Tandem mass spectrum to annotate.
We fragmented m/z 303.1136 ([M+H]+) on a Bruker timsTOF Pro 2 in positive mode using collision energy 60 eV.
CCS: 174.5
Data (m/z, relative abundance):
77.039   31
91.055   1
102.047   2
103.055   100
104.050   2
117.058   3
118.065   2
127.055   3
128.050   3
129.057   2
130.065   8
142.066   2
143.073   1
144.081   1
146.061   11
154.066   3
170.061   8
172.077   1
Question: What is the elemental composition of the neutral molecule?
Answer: C19H14N2O2
Question: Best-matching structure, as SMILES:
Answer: c1cnc2ccc(OCc3coc(-c4ccccc4)n3)cc2c1
